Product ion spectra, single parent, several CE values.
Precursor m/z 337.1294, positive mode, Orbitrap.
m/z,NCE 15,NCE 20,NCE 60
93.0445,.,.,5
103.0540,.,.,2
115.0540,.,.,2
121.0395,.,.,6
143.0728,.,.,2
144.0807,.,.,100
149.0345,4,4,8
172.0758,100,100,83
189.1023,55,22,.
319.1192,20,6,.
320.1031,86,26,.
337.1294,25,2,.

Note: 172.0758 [C11H10NO+] is the top peak at low CE, replaced by 144.0807 [C10H10N+] once the energy is high.
- Adduct: [M+H]+
- Which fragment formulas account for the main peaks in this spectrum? 320.1031 C18H14N3O3+; 319.1192 C18H15N4O2+; 189.1023 C11H13N2O+; 172.0758 C11H10NO+; 144.0807 C10H10N+
- Formula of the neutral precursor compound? C18H16N4O3
- Structure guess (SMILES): Cn1c(=O)c(CNC(=O)c2cccnc2C(N)=O)cc2ccccc21
